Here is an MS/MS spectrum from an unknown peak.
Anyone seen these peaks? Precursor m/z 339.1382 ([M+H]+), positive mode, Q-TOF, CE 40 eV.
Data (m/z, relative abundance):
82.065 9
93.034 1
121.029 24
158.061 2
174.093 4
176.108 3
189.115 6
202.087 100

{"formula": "C16H22N2O4S", "smiles": "CCS(=O)(=O)CCNC(=O)c1ccc(N2CCCCC2=O)cc1", "name": "N-[2-(ethanesulfonyl)ethyl]-4-(2-oxopiperidin-1-yl)benzamide"}
